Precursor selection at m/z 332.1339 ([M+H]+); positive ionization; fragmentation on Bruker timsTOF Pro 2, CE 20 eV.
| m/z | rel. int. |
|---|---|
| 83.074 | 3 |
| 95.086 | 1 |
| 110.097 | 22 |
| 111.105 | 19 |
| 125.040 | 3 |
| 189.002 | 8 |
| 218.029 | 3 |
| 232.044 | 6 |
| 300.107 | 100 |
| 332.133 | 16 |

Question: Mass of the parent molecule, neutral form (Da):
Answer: 331.1254
Question: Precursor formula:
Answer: C15H23FNO4S+
Question: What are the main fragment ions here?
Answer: 300.107 C14H19FNO3S+; 232.044 C9H11FNO3S+; 189.002 C7H6FO3S+; 111.105 C7H13N+; 110.097 C7H12N+
Question: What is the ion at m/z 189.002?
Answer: C7H6FO3S+
Question: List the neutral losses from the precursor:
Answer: CH4O (methanol) to 300.107
Question: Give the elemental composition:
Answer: C15H22FNO4S
Question: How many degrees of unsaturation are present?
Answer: 5
Question: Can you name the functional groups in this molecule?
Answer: methoxy, sulfonamide, benzene ring, aryl fluoride
Question: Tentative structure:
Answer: COCC1CCCCN(S(=O)(=O)c2ccc(F)c(OC)c2)C1
Question: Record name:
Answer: 1-(4-fluoro-3-methoxybenzenesulfonyl)-3-(methoxymethyl)azepane
